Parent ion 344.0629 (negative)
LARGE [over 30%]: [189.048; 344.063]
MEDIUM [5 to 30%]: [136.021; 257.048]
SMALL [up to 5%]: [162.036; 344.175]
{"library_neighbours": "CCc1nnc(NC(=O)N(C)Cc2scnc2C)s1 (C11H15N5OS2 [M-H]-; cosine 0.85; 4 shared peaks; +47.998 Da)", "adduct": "[M-H]-", "formula": "C15H12FN5O2S", "fragments": "189.048 C10H6FN2O-", "smiles": "c1(CC)nnc(NC(=O)c2ccc(=O)n(-c3ccc(F)cc3)n2)s1", "instrument": "Bruker timsTOF Pro 2", "collision_energy": "stepped 20/40/60 eV", "ccs": "183.1"}
